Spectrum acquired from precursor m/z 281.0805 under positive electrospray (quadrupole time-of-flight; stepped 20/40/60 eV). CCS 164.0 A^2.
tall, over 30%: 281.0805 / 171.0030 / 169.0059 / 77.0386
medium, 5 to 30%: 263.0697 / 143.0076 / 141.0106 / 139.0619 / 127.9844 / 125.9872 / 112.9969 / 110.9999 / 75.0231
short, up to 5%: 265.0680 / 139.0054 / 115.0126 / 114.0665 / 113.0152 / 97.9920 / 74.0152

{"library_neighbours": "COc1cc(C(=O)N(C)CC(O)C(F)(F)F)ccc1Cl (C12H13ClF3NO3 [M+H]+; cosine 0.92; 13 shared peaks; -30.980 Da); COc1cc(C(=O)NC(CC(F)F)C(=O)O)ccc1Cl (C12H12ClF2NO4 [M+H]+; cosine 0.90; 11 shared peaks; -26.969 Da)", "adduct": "[M+H]+", "neutral_mass": "280.0727", "formula": "C12H13ClN4O2", "fragments": "263.0697 C12H12ClN4O+, 169.0059 C8H6ClO2+, 141.0106 C7H6ClO+, 110.9999 C6H4Cl+, 77.0386 C6H5+", "diagnostic_ions": "77.0386 = phenyl", "smiles": "COc1cc(C(=O)Nc2nc(C)nn2C)ccc1Cl"}
